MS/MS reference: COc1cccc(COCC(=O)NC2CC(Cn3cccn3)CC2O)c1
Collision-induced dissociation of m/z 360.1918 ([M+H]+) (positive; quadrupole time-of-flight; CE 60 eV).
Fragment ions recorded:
Ion m/z|I(rel)|annotation
65.0387|0.06|C5H5+
77.0387|0.28|C6H5+
78.0462|0.15|C6H6+
91.0547|0.92|C7H7+
96.0811|0.05|C6H10N+
106.0419|0.10|
121.0653|1.00|C8H9O+
CCS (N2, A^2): 184.0
